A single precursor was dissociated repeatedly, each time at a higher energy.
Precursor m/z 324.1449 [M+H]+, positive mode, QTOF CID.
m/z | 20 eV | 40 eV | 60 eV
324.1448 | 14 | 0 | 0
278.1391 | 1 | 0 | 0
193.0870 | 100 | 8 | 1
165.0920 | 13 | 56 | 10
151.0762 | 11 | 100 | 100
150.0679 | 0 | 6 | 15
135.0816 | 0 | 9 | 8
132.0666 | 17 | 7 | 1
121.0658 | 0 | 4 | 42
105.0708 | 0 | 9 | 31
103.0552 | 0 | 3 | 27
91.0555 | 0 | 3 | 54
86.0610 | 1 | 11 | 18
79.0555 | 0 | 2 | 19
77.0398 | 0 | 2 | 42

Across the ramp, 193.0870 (C11H13O3+) is the base peak at the low end and 151.0762 (C9H11O2+) at the high end.
Peak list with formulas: 193.0870 C11H13O3+; 165.0920 C10H13O2+; 151.0762 C9H11O2+; 150.0679 C9H10O2+; 132.0666 C5H10NO3+; 121.0658 C8H9O+; 105.0708 C8H9+; 103.0552 C8H7+. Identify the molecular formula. C16H21NO6. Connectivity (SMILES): COc1cc(CCC(=O)N2CCOC(C(=O)O)C2)cc(OC)c1.
